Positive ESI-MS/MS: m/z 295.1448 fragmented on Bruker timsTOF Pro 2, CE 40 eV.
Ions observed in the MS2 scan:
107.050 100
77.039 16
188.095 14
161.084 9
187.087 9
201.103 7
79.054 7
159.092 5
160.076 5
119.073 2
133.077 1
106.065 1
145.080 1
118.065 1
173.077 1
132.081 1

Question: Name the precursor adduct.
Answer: [M+H]+
Question: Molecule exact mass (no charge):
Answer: 294.1368
Question: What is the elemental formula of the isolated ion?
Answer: C18H19N2O2+
Question: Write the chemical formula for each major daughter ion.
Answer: 201.103 C12H13N2O+; 188.095 C11H12N2O+; 187.087 C11H11N2O+; 160.076 C10H10NO+; 159.092 C10H11N2+; 107.050 C7H7O+; 79.054 C6H7+; 77.039 C6H5+
Question: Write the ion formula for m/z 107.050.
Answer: C7H7O+
Question: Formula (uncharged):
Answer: C18H18N2O2
Question: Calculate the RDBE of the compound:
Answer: 11
Question: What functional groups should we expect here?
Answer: phenol; aniline nitrogen; benzene ring
Question: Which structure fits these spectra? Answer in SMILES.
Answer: Cc1coc(-c2cc(NCc3cccc(O)c3)ccc2C)n1
